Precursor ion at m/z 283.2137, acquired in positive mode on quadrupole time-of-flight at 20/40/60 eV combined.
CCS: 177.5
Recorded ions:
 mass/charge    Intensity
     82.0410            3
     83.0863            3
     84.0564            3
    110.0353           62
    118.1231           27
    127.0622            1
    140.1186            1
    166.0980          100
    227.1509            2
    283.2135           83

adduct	[M+H]+
formula	C14H26N4O2
smiles	CC(C)(C)C(CO)NC(=O)Nc1cnn(CC(C)C)c1
